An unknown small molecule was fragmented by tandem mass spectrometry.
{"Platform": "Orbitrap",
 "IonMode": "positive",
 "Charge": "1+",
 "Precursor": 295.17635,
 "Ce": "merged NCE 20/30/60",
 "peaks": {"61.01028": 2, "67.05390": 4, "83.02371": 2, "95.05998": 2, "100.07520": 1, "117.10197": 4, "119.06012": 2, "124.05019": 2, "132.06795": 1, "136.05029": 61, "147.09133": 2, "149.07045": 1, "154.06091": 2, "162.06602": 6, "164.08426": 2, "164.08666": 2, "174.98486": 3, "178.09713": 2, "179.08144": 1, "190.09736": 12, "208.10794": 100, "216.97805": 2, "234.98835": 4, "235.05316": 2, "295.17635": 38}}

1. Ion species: [M+H]+
2. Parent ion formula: C14H23N4O3+
3. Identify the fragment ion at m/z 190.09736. C10H12N3O+
4. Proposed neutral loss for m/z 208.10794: C4H9NO
5. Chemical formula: C14H22N4O3
6. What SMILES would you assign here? Cn1nc(C2CCCOC2)cc1NC(=O)N1CCCCO1
